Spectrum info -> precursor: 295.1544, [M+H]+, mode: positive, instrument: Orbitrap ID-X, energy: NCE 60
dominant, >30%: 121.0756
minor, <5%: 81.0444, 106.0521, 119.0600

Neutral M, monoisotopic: 294.1481
Elemental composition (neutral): C17H18N4O
SMILES: O=C(Cn1ccc2ccccc21)NC1CCn2ccnc2C1
